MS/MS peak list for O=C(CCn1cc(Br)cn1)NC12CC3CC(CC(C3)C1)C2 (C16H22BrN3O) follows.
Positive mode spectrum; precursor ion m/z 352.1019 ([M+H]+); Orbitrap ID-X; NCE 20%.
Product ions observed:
135.117;1.00[C10H15+] 200.966;0.05[C6H6BrN2O+] 206.154;0.07[C13H20NO+] 352.101;0.28[C16H23BrN3O+]
